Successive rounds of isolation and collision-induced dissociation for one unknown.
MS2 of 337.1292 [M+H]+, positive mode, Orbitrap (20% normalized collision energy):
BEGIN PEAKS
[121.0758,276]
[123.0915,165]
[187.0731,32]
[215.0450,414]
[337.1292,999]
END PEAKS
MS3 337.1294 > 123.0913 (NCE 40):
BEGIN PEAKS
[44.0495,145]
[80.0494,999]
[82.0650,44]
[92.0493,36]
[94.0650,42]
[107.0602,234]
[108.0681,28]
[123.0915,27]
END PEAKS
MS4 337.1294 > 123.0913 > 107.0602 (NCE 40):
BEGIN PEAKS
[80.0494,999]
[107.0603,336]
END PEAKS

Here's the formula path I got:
C18H17N4O3+ -(C11H6N2O3)-> C7H11N2+ -(CH4)-> C6H7N2+
FORMULA	C18H16N4O3
SMILES	CN(Cc1ccncc1)C(=O)c1cn[nH]c1-c1ccc2c(c1)OCO2
